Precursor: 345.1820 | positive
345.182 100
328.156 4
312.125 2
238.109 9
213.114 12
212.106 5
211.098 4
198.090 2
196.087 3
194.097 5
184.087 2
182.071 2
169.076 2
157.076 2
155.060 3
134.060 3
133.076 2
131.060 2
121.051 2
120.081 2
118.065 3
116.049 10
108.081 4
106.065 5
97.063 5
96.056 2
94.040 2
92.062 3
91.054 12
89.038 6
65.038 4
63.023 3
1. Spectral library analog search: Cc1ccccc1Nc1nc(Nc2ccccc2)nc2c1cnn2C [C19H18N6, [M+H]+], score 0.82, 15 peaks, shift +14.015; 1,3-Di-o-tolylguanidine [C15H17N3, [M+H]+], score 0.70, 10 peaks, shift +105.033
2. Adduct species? [M+H]+
3. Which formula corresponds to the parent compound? C20H20N6
4. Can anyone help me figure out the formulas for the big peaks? 238.109 C13H12N5+, 91.054 C7H7+, 89.038 C7H5+
5. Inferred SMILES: c1ccc(Nc2nc(Nc3ccc(C)cc3)nc3c2cnn3C)c(C)c1
6. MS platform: Orbitrap ID-X, MSn scans merged into one pseudo-MS2
7. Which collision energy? NCE 20/40/60 merged
